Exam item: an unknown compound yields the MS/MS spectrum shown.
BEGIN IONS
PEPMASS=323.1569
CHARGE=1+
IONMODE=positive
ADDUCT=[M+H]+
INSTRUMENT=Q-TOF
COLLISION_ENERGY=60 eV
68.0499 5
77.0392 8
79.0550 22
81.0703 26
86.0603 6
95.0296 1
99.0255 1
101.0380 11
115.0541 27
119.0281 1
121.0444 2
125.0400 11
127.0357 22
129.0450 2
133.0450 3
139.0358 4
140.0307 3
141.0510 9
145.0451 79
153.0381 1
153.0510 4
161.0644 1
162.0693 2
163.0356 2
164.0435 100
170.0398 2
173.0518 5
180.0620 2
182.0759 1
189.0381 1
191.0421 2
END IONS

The [M+H]+ assignment implies a neutral mass of 323.1569 - 1.0073 = 322.1496 Da.
Searched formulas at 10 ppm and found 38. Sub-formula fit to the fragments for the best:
C12H26N4O2S2 -0.3 ppm, 58%
C17H20F2N2O2 +1.1 ppm, 95%
C11H22N4O7 +2.4 ppm, 58%
C10H17F3N8O +5.8 ppm, 66%
C13H16F2N8 +9.4 ppm, 94%
While C17H20F2N2O2 and C13H16F2N8 explain an equal share of the peaks, the assignment goes to C17H20F2N2O2 (+1.1 ppm, RDBE 8).
Breaking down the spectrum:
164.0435 C10H6F2+, loss of C7H15N2O2
153.0510 C9H7F2+, loss of C8H14N2O2
145.0451 C10H6F+, loss of C7H15FN2O2
141.0510 C8H7F2+, loss of C9H14N2O2
127.0357 C7H5F2+, loss of C10H16N2O2
101.0380 C8H5+, loss of C9H16F2N2O2
86.0603 C4H8NO+, loss of C13H13F2NO
81.0703 C6H9+, loss of C11H12F2N2O2
68.0499 C4H6N+, loss of C13H15F2NO2
Substructure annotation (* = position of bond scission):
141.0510 *CC(*)c1ccc(F)c(F)c1
127.0357 *C(*)c1ccc(F)c(F)c1
86.0603 *C1CC(O)CN1*
81.0703 *C1CC=CCC1
Everything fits O=C(NC1CC=CCC1)N1CC(O)CC1c1ccc(F)c(F)c1, a C17H20F2N2O2 molecule.
